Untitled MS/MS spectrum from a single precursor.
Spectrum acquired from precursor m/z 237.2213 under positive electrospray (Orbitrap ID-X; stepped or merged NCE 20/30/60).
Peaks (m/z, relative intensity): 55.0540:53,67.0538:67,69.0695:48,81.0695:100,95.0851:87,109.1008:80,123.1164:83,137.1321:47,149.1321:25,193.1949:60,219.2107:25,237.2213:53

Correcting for [M+H-H2O]+, the parent compound comes out at 237.2213 + 17.0033 = 254.2246 Da.
Within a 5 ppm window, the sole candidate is C16H30O2 (error 0.0 ppm, RDBE 2).
Fragments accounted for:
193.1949 C14H25+, loss of C2H4O
137.1321 C10H17+, loss of C6H12O
123.1164 C9H15+, loss of C7H14O
109.1008 C8H13+, loss of C8H16O
95.0851 C7H11+, loss of C9H18O
81.0695 C6H9+, loss of C10H20O
69.0695 C5H9+, loss of C11H20O
67.0538 C5H7+, loss of C11H22O
55.0540 C4H7+, loss of C12H22O
Thus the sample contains Ambroxdiol (C16H30O2), drawn as CC1(C)CCCC2(C)C1CCC(C)(O)C2CCO.
What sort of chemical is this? Organooxygen compounds
